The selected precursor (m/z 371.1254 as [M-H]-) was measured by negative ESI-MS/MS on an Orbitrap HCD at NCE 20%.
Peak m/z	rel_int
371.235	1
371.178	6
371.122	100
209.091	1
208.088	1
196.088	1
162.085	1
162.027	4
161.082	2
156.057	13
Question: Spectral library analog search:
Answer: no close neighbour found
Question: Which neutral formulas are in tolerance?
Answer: C11H22ClFN6O5 (+0.7 ppm), C15H16F4N6O (+1.4 ppm), C11H21F5N2O6 (+1.9 ppm); 52 CHNOPSFCl formulas within 5 ppm
Question: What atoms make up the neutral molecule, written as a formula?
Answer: C15H16F4N6O
Question: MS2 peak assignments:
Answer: 156.057 C9H6N3-
Question: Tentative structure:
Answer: n1c(N(C)CC2CN(c3cc(C(F)(F)F)ncn3)C2)[nH]c(=O)c(F)c1C
